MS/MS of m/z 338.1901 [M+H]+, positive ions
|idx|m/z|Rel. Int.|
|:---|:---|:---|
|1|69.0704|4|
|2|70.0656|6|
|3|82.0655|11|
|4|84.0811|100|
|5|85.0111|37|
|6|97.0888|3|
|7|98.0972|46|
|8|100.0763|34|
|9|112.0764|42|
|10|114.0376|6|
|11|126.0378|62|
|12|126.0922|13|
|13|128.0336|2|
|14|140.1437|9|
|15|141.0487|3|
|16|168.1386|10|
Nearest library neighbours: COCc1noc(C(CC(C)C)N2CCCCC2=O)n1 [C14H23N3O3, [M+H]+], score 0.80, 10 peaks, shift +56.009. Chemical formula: C17H27N3O2S. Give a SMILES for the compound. Cc1nc(C)c(CNC(=O)C(CC(C)C)N2CCCCC2=O)s1. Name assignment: N-[(2,4-dimethyl-1,3-thiazol-5-yl)methyl]-4-methyl-2-(2-oxopiperidin-1-yl)pentanamide. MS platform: Bruker timsTOF Pro 2. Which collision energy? 60 eV. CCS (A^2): 184.3.
